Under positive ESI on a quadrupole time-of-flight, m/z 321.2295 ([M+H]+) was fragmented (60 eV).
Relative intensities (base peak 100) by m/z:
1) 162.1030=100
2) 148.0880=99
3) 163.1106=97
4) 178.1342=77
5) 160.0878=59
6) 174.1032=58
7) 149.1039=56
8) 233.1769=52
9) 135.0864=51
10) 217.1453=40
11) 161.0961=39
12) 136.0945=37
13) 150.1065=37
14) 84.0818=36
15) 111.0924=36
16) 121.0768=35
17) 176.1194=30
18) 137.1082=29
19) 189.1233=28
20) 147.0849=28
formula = C17H28N4O2
groups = ester; tertiary amine; aniline nitrogen; piperazine; pyrimidine
smiles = CCOC(=O)c1nc(N2CCN(CC)CC2)cc(C(C)(C)C)n1
